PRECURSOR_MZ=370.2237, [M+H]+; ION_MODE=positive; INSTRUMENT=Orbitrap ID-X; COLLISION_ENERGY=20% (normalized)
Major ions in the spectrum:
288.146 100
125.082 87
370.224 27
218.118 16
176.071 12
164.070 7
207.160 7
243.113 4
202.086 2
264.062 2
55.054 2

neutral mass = 369.2165
candidate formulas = C20H27N5O2 (-0.1 ppm), C14H33Cl2N7 (-2.8 ppm), C17H33F2NO3S (+4.1 ppm); 16 CHNOPSFCl formulas within 5 ppm
formula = C20H27N5O2
class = Quinolones and derivatives
smiles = O=C1CCc2cc(OCCCCc3nnnn3C3CCCCC3)ccc2N1
name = cilostazol
